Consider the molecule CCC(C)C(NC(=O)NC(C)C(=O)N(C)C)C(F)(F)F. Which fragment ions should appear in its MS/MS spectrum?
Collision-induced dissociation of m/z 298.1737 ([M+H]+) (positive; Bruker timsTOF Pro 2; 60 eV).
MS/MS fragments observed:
mz=70.0299 int=162
mz=70.0667 int=35
mz=72.0455 int=420
mz=72.0822 int=1000
mz=74.0621 int=63
mz=77.0211 int=140
mz=77.0402 int=218
mz=79.0554 int=329
mz=83.0296 int=31
mz=91.0363 int=188
mz=97.0454 int=84
mz=99.0616 int=396
mz=100.0765 int=306
mz=115.0862 int=32
mz=117.1034 int=84
mz=119.0667 int=29
mz=127.0405 int=32
mz=143.0815 int=49
